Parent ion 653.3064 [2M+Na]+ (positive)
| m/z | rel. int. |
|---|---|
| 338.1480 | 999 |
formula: C17H21N3O3
fragments: 338.1480 C17H21N3NaO3+
instrument: Bruker timsTOF Pro 2
collision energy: 20/40/60 eV combined
ccs: 246.9
